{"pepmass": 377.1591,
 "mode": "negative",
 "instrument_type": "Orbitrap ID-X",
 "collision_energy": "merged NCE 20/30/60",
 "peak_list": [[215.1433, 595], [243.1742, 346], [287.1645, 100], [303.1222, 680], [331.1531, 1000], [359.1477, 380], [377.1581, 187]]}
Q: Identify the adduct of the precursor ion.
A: [M+HCOO]-
Q: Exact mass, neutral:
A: 332.1624
Q: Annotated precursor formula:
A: C20H25O7-
Q: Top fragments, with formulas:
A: 331.1531 C19H23O5-, 303.1222 C17H19O5-, 287.1645 C18H23O3-, 243.1742 C17H23O-, 215.1433 C15H19O-
Q: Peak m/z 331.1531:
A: C19H23O5-
Q: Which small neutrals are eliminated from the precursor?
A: CH2O2 (formic acid from the adduct) to 331.1531, C3H6O2 (C3H6O2 (methyl acetate or propionic acid)) to 303.1222
Q: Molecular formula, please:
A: C19H24O5
Q: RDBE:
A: 8
Q: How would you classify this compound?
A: Diterpenoids
Q: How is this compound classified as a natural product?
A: Terpenoids > Diterpenoids > Gibberellins
Q: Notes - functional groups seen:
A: carboxylic acid, lactone, alcohol
Q: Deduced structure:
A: C12(C)CCC(O)C3(OC1=O)C2C(C(=O)O)C12CC(=C)C(CCC13)C2
Q: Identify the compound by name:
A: Gibberellin A61
Q: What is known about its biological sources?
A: Prunus persica, Eriobotrya japonica
